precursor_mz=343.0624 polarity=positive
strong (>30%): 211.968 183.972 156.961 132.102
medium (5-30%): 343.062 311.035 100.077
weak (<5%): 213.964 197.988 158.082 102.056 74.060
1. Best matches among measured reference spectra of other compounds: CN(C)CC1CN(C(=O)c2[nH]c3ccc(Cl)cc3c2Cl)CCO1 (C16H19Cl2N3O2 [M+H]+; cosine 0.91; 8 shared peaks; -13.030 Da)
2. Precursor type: [M+H]+
3. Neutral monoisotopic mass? 342.0538
4. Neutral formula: C15H16Cl2N2O3
5. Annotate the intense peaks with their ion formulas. 211.968 C9H4Cl2NO+, 183.972 C8H4Cl2N+, 132.102 C6H14NO2+
6. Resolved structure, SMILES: COCC1CN(C(=O)c2[nH]c3ccc(Cl)cc3c2Cl)CCO1
7. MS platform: Bruker timsTOF Pro 2
8. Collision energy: 20/40/60 eV combined
